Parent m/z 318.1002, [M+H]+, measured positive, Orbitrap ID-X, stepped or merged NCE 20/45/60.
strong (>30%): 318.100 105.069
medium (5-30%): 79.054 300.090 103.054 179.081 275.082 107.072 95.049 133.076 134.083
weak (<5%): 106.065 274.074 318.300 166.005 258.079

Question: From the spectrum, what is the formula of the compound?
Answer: C16H16ClN3O2
Question: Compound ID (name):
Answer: N-(5-Chloro-2-methoxyphenyl)-5,6,7,8-tetrahydrocinnoline-3-carboxamide
Question: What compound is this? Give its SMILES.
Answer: COc1ccc(Cl)cc1NC(=O)c1cc2c(nn1)CCCC2
